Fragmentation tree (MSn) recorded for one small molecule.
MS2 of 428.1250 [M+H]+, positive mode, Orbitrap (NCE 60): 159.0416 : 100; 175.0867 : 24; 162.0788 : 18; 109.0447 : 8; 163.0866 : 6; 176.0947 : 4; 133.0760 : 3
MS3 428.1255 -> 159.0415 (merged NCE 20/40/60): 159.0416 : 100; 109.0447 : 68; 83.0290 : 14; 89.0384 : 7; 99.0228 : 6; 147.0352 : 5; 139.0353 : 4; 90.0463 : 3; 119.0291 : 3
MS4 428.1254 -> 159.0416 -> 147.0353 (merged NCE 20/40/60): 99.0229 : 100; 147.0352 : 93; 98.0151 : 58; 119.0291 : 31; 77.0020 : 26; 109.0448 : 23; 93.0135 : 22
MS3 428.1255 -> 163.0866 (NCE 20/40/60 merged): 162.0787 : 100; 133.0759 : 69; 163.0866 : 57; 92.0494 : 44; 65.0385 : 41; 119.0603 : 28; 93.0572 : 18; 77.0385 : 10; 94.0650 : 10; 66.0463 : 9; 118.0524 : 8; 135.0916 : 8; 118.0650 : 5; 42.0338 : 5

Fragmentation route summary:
C19H21F3N3O3S+ -(C11H15N3O3S)-> C8H6F3+
C19H21F3N3O3S+ -(C10H10F3NO2S)-> C9H11N2O+
1. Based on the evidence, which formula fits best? C19H20F3N3O3S
2. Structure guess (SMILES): Cc1nn(CCNS(=O)(=O)Cc2ccc(C(F)(F)F)cc2)c(C)c1-c1ccco1
